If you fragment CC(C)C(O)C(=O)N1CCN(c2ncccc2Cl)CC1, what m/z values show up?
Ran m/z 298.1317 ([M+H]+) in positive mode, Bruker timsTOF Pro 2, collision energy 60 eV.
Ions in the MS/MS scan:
(76.0190, 47); (92.0501, 60); (111.9957, 614); (119.0612, 241); (128.0268, 223); (129.0220, 224); (153.0218, 133); (155.0378, 999)
